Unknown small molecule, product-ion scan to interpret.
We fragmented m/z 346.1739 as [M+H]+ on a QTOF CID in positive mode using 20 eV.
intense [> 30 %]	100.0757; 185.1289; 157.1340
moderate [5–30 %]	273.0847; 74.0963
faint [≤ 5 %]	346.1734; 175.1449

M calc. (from [M+H]+): 346.1739 - 1.0073 = 345.1666 Da
There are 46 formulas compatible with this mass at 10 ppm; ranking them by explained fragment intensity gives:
C16H22F3N3O2 +0.6 ppm, 100%
C14H19N9O2 +1.3 ppm, 100%
C12H24N7O3P -3.5 ppm, 100%
C13H23N5O6 +5.2 ppm, 100%
C18H23N3O4 -6.5 ppm, 100%
C14H19N9O2 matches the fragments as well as C16H22F3N3O2; still, the formula is C16H22F3N3O2 (+0.6 ppm, RDBE 6).
Formulas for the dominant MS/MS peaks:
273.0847 C12H12F3N2O2+, loss of C4H11N
185.1289 C9H17N2O2+, loss of C7H6F3N
157.1340 C8H17N2O+, loss of C8H6F3NO
100.0757 C5H10NO+, loss of C11H13F3N2O
74.0963 C4H12N+, loss of C12H11F3N2O2
Suggested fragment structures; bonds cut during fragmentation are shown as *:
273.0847 *C(=O)N(CC)CC(=O)Nc1ccccc1C(F)(F)F
185.1289 *C(=O)CN(CC)C(=O)N(C)C(C)C
157.1340 *CN(CC)C(=O)N(C)C(C)C
100.0757 *C(=O)N(C)C(C)C
Record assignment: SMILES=CCN(CC(=O)Nc1ccccc1C(F)(F)F)C(=O)N(C)C(C)C; formula=C16H22F3N3O2
